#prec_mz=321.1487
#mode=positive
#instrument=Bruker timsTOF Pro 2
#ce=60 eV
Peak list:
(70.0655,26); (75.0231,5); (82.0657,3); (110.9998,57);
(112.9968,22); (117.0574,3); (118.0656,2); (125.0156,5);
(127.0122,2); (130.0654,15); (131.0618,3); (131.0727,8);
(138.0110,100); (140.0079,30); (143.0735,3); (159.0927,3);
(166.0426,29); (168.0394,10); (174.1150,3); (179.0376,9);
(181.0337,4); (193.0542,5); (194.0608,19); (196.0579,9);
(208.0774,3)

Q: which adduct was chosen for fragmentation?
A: [M+H]+
Q: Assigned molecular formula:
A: C16H21ClN4O
Q: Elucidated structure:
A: n1nc(CN2CCN(c3cccc(Cl)c3)CC2)oc1C(C)C
